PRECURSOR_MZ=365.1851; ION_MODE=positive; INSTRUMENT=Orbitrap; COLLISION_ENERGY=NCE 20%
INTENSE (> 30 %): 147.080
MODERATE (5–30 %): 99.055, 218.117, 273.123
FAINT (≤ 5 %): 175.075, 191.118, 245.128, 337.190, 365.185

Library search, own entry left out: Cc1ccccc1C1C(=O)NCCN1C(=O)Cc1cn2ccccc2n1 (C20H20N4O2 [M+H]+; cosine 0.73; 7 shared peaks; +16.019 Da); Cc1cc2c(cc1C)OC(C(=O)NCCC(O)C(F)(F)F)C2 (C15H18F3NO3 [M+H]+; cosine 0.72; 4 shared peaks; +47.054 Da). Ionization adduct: [M+H]+. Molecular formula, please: C22H24N2O3. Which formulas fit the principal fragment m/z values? 337.190 C21H25N2O2+, 273.123 C15H17N2O3+, 245.128 C14H17N2O2+, 218.117 C13H16NO2+, 175.075 C11H11O2+, 147.080 C10H11O+, 99.055 C4H7N2O+. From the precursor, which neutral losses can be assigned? CO (carbon monoxide) to 337.190. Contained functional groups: amide, lactam, methoxy, benzene ring, piperazine. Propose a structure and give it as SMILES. COc1ccc2c(c1)C(C(=O)N1CCNC(=O)C1c1ccccc1C)CC2.
